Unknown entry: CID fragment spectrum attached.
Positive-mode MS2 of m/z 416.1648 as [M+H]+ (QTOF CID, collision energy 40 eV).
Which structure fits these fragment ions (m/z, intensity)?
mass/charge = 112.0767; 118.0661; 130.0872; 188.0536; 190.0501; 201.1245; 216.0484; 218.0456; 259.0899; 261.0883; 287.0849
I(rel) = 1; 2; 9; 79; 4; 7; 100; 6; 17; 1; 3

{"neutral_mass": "415.1566", "formula": "C21H25N3O4S", "smiles": "Cc1ccc(-c2nc(CC(=O)N(C)CC(=O)N3CCC(C(=O)O)CC3)cs2)cc1"}
